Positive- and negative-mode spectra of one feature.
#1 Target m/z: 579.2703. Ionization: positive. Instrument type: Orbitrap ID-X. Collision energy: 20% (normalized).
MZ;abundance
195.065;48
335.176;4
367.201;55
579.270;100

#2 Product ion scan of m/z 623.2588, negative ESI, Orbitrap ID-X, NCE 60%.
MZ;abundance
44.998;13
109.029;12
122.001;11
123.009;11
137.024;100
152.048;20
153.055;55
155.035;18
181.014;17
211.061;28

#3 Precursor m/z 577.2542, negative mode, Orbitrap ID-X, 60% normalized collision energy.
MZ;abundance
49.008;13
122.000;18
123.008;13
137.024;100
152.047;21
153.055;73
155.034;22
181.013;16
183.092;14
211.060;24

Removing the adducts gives 578.2630 from 579.2703 as [M+H]+, 578.2606 from 623.2588 as [M+HCOO]-, 578.2615 from 577.2542 as [M-H]-.
{"formula": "C32H38N2O8", "fragments": "from the [M-H]- precursor, 211.060 C10H11O5-, 155.034 C7H7O4-, 153.055 C8H9O3-, 152.047 C8H8O3-, 137.024 C7H5O3-", "class": "Alkaloids and derivatives > Yohimbine alkaloids", "np_class": "Alkaloids / Tryptophan alkaloids", "smiles": "c1cccc2[nH]c3c(c12)CCN1CC2CC(OC(=O)c4cc(OC)c(OC)c(OC)c4)C(OC)C(C(=O)OC)C2CC31", "name": "Deserpidine"}
